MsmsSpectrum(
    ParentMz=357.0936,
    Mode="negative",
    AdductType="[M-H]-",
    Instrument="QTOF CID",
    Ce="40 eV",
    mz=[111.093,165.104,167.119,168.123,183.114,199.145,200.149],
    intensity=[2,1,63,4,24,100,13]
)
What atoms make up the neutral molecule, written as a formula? C12H20F2N2O6S. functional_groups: carboxylic acid; amide; methoxy; sulfonamide; piperidine. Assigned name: 2-{[(1-difluoromethanesulfonylpiperidin-4-yl)methyl]carbamoyl}-2-methoxy-2-methylacetic acid. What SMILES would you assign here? C1(CNC(=O)C(C)(OC)C(=O)O)CCN(S(=O)(=O)C(F)F)CC1.
